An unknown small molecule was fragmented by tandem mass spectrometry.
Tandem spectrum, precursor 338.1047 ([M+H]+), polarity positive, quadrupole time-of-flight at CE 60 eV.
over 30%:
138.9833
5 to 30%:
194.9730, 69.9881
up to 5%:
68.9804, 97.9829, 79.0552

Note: [M+H]+ assumed; M = 338.1047 - 1.0073 = 337.0974 Da.
Accurate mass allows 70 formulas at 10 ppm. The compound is C14H18F3NO3S (+4.4 ppm, 5 rings plus double bonds).
Fragments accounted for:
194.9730 C6H2F3O2S+, loss of C8H17NO
138.9833 C4H2F3S+, loss of C10H17NO3
Substructure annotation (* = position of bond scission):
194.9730 *C(=O)c1ccc(SC(F)(F)F)o1
Everything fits 6,6-dimethyl-1-{5-[(trifluoromethyl)sulfanyl]furan-2-carbonyl}azepan-4-ol, C14H18F3NO3S, SMILES CC1(C)CC(O)CCN(C(=O)c2ccc(SC(F)(F)F)o2)C1.
